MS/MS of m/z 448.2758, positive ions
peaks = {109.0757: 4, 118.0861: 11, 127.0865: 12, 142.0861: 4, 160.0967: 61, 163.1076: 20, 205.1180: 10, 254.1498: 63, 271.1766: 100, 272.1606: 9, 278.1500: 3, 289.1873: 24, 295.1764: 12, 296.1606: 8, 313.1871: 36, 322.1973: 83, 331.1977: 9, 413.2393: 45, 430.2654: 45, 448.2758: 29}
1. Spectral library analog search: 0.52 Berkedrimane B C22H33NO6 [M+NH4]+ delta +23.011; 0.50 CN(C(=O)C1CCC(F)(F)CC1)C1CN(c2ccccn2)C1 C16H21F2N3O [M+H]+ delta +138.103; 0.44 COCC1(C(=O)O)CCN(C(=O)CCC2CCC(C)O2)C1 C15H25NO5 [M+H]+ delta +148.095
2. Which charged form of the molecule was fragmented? [M+H]+
3. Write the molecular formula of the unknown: C19H37N5O7
4. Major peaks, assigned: 430.2654 C19H36N5O6+; 413.2393 C19H33N4O6+; 322.1973 C13H28N3O6+; 313.1871 C14H25N4O4+; 289.1873 C12H25N4O4+; 271.1766 C12H23N4O3+; 254.1498 C12H20N3O3+; 160.0967 C7H14NO3+
5. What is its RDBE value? 4
6. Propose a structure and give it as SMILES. CNC1C(O)C(OC2C(N)CC(N)C(OC3OC(CN)=CCC3N)C2O)OCC1(C)O
7. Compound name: sisomicin
8. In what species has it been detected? Micromonospora inyonensis
9. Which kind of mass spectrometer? Orbitrap ID-X
10. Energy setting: NCE 15%
